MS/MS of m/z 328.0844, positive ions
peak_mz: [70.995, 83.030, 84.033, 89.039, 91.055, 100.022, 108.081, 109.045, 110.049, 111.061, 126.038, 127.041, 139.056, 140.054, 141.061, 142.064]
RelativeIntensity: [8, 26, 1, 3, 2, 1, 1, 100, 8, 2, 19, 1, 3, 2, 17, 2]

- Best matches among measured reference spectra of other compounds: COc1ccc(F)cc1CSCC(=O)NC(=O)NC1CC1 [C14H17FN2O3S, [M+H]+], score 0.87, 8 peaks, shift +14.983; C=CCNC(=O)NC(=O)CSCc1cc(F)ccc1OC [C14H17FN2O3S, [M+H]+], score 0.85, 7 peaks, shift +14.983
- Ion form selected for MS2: [M+H]+
- What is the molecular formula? C15H18FNO2S2
- Which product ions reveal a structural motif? 109.045 = fluorobenzyl
- Structure, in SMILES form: c1sc(C(C)C)nc1CS(=O)Cc1cc(F)ccc1OC
- MS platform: Bruker timsTOF Pro 2
- Collision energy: 60 eV
- CCS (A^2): 164.2
